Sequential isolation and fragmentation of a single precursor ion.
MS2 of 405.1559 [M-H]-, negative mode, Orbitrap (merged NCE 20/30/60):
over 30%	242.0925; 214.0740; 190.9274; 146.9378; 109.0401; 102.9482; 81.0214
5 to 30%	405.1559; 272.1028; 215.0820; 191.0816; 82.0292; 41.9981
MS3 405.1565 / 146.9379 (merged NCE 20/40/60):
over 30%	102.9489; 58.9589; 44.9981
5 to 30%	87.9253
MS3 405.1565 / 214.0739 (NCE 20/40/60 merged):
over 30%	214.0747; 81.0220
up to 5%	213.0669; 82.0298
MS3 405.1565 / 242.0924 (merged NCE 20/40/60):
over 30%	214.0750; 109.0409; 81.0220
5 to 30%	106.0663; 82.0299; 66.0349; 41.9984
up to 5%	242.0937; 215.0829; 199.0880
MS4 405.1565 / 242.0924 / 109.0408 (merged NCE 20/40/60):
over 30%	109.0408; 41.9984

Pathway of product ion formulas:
C22H21N4O4-, minus C9H9NO2 gives C13H12N3O2-, minus C8H7NO gives C5H5N2O-
1. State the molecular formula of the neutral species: C22H22N4O4
2. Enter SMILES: c1cccc(CNC(=O)Cn2nc(C(=O)Nc3ccc(C)cc3)ccc2=O)c1OC
